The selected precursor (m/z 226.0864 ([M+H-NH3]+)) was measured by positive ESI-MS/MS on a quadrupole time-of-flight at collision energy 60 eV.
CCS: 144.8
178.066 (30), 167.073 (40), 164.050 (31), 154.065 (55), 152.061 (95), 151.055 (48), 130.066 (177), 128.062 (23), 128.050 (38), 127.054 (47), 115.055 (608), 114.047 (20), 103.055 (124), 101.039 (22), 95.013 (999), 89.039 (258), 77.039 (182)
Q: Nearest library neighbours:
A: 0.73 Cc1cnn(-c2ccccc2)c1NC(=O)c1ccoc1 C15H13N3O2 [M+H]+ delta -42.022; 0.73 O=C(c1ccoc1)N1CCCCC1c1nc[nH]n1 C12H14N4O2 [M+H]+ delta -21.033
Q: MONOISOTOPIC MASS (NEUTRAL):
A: 242.1055
Q: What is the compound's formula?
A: C14H14N2O2
Q: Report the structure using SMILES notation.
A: NC1CCN(C(=O)c2ccco2)c2ccccc21
